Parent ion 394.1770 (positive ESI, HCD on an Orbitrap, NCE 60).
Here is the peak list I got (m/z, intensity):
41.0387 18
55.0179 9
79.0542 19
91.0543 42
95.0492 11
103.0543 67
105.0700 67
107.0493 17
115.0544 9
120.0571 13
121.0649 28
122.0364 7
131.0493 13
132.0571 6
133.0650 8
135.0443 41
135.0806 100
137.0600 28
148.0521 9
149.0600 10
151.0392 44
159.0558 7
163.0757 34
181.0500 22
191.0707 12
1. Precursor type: [M+H]+
2. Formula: C22H23N3O4
3. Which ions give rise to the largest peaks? 151.0392 C8H7O3+, 135.0806 C9H11O+, 105.0700 C8H9+, 103.0543 C8H7+, 91.0543 C7H7+
4. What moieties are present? amide, methoxy, benzene ring
5. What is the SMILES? C=CCOc1cc(OC)ccc1C(=O)NC(C)c1nc(Cc2ccccc2)no1
